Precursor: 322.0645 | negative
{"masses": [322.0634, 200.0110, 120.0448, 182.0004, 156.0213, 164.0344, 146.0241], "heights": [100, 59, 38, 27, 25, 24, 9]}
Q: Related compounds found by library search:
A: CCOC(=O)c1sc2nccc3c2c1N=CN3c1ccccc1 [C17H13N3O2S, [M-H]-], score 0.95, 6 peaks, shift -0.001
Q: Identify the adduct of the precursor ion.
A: [M-H]-
Q: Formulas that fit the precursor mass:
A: C16H15ClFNO3 (-2.1 ppm), C15H12F3N3S (+4.3 ppm), C17H10F5N (-4.8 ppm); 39 CHNOPSFCl formulas within 5 ppm
Q: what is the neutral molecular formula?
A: C16H15ClFNO3
Q: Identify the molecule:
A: 4-FLUOROPHENETHYL 4-CHLORO-3-HYDROXYBENZYLCARBAMATE
Q: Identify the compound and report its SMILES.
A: O=C(NCc1ccc(Cl)c(O)c1)OCCc1ccc(F)cc1
Q: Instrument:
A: Orbitrap ID-X
Q: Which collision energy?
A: NCE 20
